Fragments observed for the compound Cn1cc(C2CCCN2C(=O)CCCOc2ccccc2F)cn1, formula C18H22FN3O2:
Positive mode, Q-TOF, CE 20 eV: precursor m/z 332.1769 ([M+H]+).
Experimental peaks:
69.034|2 [C4H5O+]
70.065|63 [C4H8N+]
126.128|3
135.092|68
152.119|65
181.067|25 [C10H10FO2+]
220.145|54
250.124|11 [C14H17FNO2+]
332.177|100 [C18H23FN3O2+]
CCS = 180.2
